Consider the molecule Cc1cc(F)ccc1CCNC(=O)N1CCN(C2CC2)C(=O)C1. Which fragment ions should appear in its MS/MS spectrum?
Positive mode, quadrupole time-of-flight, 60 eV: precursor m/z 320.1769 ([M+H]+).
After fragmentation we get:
mz,intensity
70.0654,15
75.0257,9
81.0578,8
82.0645,22
83.0611,19
84.0682,35
84.0811,100
91.0546,39
96.0825,7
109.0450,10
113.1069,11
115.0555,55
117.0704,25
129.0447,11
137.0772,38
139.0873,51
CCS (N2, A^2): 170.3
